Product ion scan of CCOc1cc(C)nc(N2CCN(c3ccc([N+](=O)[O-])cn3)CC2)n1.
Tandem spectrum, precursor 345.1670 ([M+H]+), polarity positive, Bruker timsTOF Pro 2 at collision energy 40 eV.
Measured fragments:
84.045	5
109.040	7 (C5H5N2O+)
119.061	4 (C7H7N2+)
120.068	53 (C7H8N2+)
133.077	3 (C8H9N2+)
137.072	4 (C7H9N2O+)
138.066	4 (C6H8N3O+)
145.077	3 (C9H9N2+)
146.085	13 (C9H10N2+)
152.082	100 (C7H10N3O+)
166.062	59 (C7H8N3O2+)
178.098	9 (C9H12N3O+)
180.113	8 (C9H14N3O+)
192.077	10 (C9H10N3O2+)
317.137	11 (C14H17N6O3+)
345.167	3 (C16H21N6O3+)
